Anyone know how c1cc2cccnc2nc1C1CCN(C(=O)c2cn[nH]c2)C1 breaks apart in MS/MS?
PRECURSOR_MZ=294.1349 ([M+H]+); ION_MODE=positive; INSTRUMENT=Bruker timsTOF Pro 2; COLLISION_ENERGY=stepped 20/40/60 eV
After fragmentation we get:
m/z: 95.025; 129.046; 143.062; 145.077; 157.077; 168.069; 169.077; 171.093; 183.093; 200.119; 226.098; 294.135
rel_int: 32; 3; 3; 3; 3; 9; 17; 100; 22; 70; 16; 53
assignment: C4H3N2O+; C8H5N2+; C9H7N2+; C9H9N2+; C10H9N2+; C11H8N2+; C11H9N2+; C11H11N2+; C12H11N2+; C12H14N3+; C13H12N3O+; C16H16N5O+
